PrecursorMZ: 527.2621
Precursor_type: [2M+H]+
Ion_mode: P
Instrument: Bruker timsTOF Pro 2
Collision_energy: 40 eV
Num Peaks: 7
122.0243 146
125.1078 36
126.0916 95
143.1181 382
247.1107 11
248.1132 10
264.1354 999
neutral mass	263.1270
formula	C13H17N3O3
precursor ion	C26H35N6O6+
smiles	NC(=O)CC1CCN(C(=O)c2ccc(O)nc2)CC1
